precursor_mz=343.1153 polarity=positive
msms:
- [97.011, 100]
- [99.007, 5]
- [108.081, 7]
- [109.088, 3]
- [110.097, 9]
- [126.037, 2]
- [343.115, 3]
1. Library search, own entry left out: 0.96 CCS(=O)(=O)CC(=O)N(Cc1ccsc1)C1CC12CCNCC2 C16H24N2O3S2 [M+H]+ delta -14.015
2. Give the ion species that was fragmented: [M+H]+
3. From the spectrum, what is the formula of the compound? C15H22N2O3S2
4. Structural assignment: CS(=O)(=O)CC(=O)N(Cc1ccsc1)C1CC12CCNCC2
5. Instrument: Bruker timsTOF Pro 2
6. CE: 40 eV
7. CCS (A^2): 174.5
